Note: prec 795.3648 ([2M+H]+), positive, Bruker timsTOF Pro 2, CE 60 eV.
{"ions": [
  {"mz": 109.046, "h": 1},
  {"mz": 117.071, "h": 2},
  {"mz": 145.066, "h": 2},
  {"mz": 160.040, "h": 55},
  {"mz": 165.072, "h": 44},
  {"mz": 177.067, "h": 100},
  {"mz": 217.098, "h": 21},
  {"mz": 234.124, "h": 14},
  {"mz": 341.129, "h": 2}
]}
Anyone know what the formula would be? C22H24FN3O3. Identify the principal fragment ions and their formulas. 217.098 C12H13N2O2+, 165.072 C10H10FO+. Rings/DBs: 12. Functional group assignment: amide; urea; benzene ring; aryl fluoride. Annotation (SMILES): O=C(NCc1cccc(C(=O)NC2CC2)c1)NC1CCCOc2c(F)cccc21.
